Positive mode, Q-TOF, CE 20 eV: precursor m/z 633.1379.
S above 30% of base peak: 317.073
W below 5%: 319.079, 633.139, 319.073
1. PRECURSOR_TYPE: [2M+H]+
2. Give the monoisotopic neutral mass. 316.0648
3. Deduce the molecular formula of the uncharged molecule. C13H17ClN2O3S
4. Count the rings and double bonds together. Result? 6
